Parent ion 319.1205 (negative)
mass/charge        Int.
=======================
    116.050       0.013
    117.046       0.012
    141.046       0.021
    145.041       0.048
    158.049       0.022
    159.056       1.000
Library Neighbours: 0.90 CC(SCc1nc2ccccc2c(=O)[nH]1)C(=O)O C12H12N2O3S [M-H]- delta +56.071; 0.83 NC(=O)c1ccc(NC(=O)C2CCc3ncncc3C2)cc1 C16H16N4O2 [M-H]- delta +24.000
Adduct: [M-H]-
Neutral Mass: 320.1273
Candidate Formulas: C10H18ClFN8O (+0.5 ppm), C18H16N4O2 (+1.4 ppm), C8H23ClFN6O2P (-4.7 ppm), C9H23Cl2FN6O (-5.2 ppm), C14H12N10 (+9.8 ppm); 52 CHNOPSFCl formulas within 10 ppm
Formula: C18H16N4O2
Smiles: O=C(NC1c2ccccc2CC1O)c1ccccc1-n1ccnn1
Instrument: Bruker timsTOF Pro 2
Collision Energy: 40 eV
Ccs: 173.8
